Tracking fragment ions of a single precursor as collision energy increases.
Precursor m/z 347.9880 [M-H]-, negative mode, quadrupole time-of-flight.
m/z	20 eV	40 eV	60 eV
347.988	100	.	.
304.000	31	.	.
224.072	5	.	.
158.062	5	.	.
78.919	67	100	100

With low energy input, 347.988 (C15H11BrNO4-) is the prominent product ion; with high energy input, 78.919 (Br-) is.
Question: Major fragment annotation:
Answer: 304.000 C14H11BrNO2-; 78.919 Br-
Question: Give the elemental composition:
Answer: C15H12BrNO4
Question: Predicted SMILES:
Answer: OC(=O)C1Cc2ccccc2CN1C(=O)c1coc(Br)c1
Question: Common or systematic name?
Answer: 2-(5-bromofuran-3-carbonyl)-1,2,3,4-tetrahydroisoquinoline-3-carboxylic acid
